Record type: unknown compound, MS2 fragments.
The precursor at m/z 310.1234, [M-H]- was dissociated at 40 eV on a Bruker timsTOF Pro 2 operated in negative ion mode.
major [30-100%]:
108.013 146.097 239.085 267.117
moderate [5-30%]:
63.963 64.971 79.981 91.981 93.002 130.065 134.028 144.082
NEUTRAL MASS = 311.1304
FORMULA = C14H21N3O3S
RDBE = 6
SMILES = c1cccc2c1C(C(N)=O)N(CCNS(=O)(=O)CC)CC2
